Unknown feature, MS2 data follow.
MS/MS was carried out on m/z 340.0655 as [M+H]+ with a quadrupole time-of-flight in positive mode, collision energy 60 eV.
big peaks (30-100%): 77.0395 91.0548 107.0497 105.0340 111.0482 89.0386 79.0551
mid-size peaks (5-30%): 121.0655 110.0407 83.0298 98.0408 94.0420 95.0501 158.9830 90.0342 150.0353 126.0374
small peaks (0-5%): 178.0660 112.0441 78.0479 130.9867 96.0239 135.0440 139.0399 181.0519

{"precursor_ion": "C15H15FNO5S+", "fragments": "110.0407 C6H5FN+, 107.0497 C7H7O+, 105.0340 C7H5O+, 90.0342 C6H4N+, 89.0386 C7H5+", "formula": "C15H14FNO5S", "rdbe": "9", "groups": "carboxylic acid; methoxy; aniline nitrogen; sulfonamide; benzene ring; aryl fluoride", "smiles": "COc1ccc(CC(=O)O)cc1S(=O)(=O)Nc1cccc(F)c1"}
